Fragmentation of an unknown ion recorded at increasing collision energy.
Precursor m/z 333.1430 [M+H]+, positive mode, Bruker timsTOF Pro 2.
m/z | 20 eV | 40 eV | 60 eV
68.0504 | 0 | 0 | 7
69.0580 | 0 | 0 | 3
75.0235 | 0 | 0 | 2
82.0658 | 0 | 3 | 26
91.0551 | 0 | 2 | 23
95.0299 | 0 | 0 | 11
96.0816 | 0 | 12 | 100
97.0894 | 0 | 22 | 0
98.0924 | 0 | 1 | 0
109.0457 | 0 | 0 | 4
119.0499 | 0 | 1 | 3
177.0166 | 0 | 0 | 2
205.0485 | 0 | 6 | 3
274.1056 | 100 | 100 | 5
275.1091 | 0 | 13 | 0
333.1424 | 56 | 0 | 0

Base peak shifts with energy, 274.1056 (C13H15F3NO2+) first, then 96.0816 (C6H10N+) at the top of the ramp.
Suggest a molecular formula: C15H19F3N2O3. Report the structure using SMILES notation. CNC(=O)C1CCCN1CCOc1ccc(OC(F)(F)F)cc1.
